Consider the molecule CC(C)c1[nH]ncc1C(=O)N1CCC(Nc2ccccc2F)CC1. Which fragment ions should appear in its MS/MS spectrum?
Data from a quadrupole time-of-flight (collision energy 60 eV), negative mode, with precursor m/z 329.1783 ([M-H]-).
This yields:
high, >30% | 93.047 110.041 [C6H5FN-] 116.050 [C8H6N-] 121.040 [C6H5N2O-] 136.059
mid, 5-30% | 108.033 [C5H4N2O-] 122.048 [C6H6N2O-] 134.039 [C8H5FN-] 135.056 [C7H7N2O-] 142.065 [C10H8N-] 148.056 [C9H7FN-] 150.067 [C7H8N3O-] 164.081 [C8H10N3O-] 176.082 [C9H10N3O-] 218.130 [C12H16N3O-]
low, <5% | 107.060 [C6H7N2-] 162.072 [C10H9FN-] 193.116 [C11H14FN2-] 204.113 [C11H14N3O-] 313.146 [C17H18FN4O-]
Collision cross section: 190.3
